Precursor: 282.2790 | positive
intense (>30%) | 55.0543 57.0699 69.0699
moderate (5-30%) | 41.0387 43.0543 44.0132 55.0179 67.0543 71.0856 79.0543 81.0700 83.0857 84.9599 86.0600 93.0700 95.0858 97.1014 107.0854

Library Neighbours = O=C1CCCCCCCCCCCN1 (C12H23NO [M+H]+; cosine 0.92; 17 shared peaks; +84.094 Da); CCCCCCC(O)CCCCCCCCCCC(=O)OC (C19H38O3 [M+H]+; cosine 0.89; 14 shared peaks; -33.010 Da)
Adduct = [M+H]+
Candidate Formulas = C18H35NO (-0.5 ppm)
Formula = C18H35NO
Fragments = 69.0699 C5H9+; 57.0699 C4H9+; 55.0543 C4H7+; 43.0543 C3H7+; 41.0387 C3H5+
Class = Lipids and lipid-like molecules > Fatty Acyls
Groups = amide; long alkyl chain
Smiles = CCCCCCCCC=CCCCCCCCC(N)=O
Name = Oleamide
Instrument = Orbitrap ID-X
Collision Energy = NCE 60%
